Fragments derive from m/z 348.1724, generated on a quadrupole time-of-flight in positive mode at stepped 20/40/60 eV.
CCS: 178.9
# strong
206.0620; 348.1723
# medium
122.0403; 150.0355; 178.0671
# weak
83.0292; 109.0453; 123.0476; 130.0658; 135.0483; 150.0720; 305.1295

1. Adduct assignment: [M+H]+
2. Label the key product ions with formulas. 206.0620 C11H9FNO2+; 178.0671 C10H9FNO+; 150.0355 C8H5FNO+; 135.0483 C8H6FN+; 122.0403 C7H5FN+; 109.0453 C7H6F+
3. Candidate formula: C18H22FN3O3
4. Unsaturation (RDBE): 9
5. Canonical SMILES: O=C(c1cc(N2CCCC2=O)ccc1F)N1CCN2CCOCC2C1
